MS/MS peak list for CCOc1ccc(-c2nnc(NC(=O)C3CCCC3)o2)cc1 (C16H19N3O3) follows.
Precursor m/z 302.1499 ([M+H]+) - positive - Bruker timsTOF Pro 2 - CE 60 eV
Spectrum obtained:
strong (>30%): 93.0337 119.0369 135.0557
medium (5-30%): 65.0387 69.0703 77.0388 91.0543 163.0869
